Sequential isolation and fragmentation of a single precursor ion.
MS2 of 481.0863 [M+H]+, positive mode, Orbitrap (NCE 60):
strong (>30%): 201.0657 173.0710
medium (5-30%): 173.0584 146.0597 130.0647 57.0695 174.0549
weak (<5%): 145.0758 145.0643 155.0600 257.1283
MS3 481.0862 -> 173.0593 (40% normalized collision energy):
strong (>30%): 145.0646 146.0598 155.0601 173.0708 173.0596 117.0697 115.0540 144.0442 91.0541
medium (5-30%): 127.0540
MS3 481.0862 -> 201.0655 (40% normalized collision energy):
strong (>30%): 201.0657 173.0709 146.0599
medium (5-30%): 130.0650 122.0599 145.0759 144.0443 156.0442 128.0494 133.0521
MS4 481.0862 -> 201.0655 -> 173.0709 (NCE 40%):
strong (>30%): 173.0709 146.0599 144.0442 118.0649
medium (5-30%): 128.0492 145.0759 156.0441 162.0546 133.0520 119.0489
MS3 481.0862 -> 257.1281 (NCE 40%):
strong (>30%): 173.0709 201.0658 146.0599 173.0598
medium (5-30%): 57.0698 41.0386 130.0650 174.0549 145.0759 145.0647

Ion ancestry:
C23H22BrN4O3+ -(C12H13BrN2O)-> C11H9N2O2+ -(CO)-> C10H9N2O+
C23H22BrN4O3+ -(C8H5BrN2O)-> C15H17N2O2+
Formula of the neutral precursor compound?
C23H21BrN4O3
Name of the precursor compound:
2-{[3-(2-BROMOPHENYL)-1,2,4-OXADIAZOL-5-YL]METHYL}-6-(4-BUTOXYPHENYL)-2,3-DIHYDROPYRIDAZIN-3-ONE
Resolved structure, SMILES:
n1(Cc2nc(-c3ccccc3Br)no2)nc(-c2ccc(OCCCC)cc2)ccc1=O
